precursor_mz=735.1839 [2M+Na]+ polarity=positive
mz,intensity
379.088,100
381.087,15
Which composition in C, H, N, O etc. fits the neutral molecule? C14H20N4O3S2. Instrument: Bruker timsTOF Pro 2. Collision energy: 60 eV. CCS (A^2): 260.8.
